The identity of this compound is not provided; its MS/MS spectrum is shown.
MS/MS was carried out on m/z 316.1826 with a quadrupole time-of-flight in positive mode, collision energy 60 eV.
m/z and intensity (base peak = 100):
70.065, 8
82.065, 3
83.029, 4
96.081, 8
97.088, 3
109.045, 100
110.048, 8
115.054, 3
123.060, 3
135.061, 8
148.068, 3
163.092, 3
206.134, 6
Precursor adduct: [M+H]+. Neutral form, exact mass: 315.1747. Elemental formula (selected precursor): C18H23FN3O+. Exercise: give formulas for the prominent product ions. 206.134 C13H17FN+; 135.061 C9H8F+; 123.060 C8H8F+; 109.045 C7H6F+; 96.081 C6H10N+; 82.065 C5H8N+; 70.065 C4H8N+. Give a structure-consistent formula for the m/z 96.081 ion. C6H10N+. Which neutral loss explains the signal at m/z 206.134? C5H6N2O. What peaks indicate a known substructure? 109.045 = fluorobenzyl. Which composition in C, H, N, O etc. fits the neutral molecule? C18H22FN3O. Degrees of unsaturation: 9. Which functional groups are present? tertiary amine, benzene ring, piperidine, aryl fluoride. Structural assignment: Fc1ccc(CC2CCN(Cc3nnc(C4CC4)o3)CC2)cc1. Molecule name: 1-[(5-cyclopropyl-1,3,4-oxadiazol-2-yl)methyl]-4-[(4-fluorophenyl)methyl]piperidine.
